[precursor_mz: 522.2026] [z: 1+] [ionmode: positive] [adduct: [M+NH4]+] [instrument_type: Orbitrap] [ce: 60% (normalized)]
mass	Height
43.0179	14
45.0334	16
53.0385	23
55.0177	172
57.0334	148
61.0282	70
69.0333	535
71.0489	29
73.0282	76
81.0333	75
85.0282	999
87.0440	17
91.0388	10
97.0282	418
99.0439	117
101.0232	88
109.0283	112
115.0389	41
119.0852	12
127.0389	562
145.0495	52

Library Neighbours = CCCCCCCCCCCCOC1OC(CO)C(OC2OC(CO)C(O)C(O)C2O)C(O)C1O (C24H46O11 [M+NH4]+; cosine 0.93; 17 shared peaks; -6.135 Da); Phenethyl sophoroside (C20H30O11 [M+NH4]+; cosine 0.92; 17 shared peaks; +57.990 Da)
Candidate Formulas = C18H32O16 (-0.5 ppm), C26H27F3N2O3S (-1.3 ppm), C13H32ClF3N8O3S2 (+1.7 ppm), C21H36ClF2O5PS (+2.0 ppm); 207 CHNOPSFCl formulas within 5 ppm
Formula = C18H32O16
Class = Organooxygen compounds / Carbohydrates and carbohydrate conjugates
Name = Melezitose
Smiles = OCC1OC(OC2C(O)C(CO)OC2(CO)OC2OC(CO)C(O)C(O)C2O)C(O)C(O)C1O
